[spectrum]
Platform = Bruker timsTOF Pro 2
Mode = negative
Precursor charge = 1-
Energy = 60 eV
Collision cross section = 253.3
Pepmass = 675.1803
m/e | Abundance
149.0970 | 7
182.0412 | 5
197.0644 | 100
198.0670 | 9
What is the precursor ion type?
[2M-H]-
Elemental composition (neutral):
C15H18N2O5S
Formula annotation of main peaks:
197.0644 C10H13O2S-; 149.0970 C10H13O-
2D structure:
Cc1cc(C)c(S(=O)(=O)Nc2cnoc2C)c(C)c1CC(=O)O
